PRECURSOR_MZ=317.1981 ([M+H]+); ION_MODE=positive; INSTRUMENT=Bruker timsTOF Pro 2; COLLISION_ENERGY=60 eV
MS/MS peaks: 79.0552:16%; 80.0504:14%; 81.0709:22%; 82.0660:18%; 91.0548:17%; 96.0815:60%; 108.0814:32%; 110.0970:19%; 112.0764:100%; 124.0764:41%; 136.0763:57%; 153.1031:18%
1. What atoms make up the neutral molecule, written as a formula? C17H24N4O2
2. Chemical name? 2-{3-hydroxy-1-[2-(1-methyl-1H-1,3-benzodiazol-2-yl)ethyl]piperidin-3-yl}acetamide
3. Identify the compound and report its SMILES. Cn1c(CCN2CCCC(O)(CC(N)=O)C2)nc2ccccc21
